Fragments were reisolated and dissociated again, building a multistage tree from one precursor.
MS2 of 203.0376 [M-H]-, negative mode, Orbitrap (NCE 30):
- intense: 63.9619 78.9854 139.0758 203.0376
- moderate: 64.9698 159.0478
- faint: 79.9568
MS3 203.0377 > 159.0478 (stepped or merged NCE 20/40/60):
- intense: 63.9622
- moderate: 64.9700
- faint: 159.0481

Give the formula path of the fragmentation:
C8H11O4S- -(CO2)-> C7H11O2S-
- What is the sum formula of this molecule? C8H12O4S
- Putative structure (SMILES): C1CC2(C(=O)O)CCC(C2)S1(=O)=O
